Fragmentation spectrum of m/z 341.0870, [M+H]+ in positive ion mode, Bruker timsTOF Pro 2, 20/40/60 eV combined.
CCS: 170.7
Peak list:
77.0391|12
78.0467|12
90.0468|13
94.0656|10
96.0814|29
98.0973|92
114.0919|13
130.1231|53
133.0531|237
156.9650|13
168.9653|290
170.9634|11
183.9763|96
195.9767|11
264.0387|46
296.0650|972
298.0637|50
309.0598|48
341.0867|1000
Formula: C15H21BrN2O2
Rdbe: 6
Smiles: COCC1CCN(C(C(N)=O)c2cccc(Br)c2)CC1
